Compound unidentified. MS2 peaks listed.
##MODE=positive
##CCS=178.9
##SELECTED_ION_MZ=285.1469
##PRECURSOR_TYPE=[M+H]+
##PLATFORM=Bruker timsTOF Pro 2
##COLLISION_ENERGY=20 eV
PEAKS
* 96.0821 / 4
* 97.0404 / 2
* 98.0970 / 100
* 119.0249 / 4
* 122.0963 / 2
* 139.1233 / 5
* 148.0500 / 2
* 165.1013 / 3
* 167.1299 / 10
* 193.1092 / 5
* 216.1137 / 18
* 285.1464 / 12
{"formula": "C14H16N6O", "smiles": "N#Cc1c[nH]c(C(=O)N2CCC(Cn3ccnn3)CC2)c1", "name": "5-{4-[(1H-1,2,3-triazol-1-yl)methyl]piperidine-1-carbonyl}-1H-pyrrole-3-carbonitrile"}
